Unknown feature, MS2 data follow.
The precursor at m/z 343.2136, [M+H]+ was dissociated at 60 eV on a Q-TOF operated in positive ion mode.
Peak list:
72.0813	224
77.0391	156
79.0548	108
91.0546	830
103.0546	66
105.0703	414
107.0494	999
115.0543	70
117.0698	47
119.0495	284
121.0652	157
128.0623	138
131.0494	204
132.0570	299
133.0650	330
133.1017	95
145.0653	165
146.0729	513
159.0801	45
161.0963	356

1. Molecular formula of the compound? C19H26N4O2
2. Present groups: amide; tertiary amine; benzene ring; pyrazole
3. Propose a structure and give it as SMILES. CN(C)CCn1ccc(C(=O)NC2CC(C)(C)Oc3ccccc32)n1
